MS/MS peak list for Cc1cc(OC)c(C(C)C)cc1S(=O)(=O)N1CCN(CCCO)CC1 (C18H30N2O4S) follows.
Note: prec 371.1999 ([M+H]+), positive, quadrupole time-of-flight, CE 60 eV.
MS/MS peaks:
**strong (>30%)** 99.0923 [C5H11N2+],105.0705 [C8H9+],91.0547 [C7H7+]
**medium (5-30%)** 148.0886 [C10H12O+],133.0652,131.0863 [C10H11+],102.0918 [C5H12NO+],116.0622,115.0547,84.0689 [C4H8N2+],117.0700 [C9H9+],163.1120 [C11H15O+],133.1017 [C10H13+],129.0702 [C10H9+],84.0811 [C5H10N+],70.0660 [C4H8N+],118.0778 [C9H10+],103.0545 [C8H7+]
**weak (<5%)** 147.0814 [C10H11O+],121.0654 [C8H9O+]
